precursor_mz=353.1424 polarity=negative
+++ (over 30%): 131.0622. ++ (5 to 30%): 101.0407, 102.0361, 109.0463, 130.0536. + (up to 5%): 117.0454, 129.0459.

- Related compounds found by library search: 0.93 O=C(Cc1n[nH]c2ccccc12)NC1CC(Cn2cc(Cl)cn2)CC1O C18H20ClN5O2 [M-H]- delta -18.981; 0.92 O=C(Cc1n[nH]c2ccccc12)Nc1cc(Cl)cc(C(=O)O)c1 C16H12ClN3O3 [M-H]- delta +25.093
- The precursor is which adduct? [M-H]-
- Candidate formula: C19H19FN4O2
- Can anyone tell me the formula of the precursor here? C19H18FN4O2-
- Fragment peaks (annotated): 130.0536 C8H6N2-; 129.0459 C8H5N2-; 109.0463 C7H6F-
- Calculate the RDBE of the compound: 12
- Putative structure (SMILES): Cc1ccc(C(=O)NCCNC(=O)Cc2n[nH]c3ccccc23)cc1F
- MS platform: Bruker timsTOF Pro 2
- Collision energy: 60 eV
- Collision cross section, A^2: 183.2
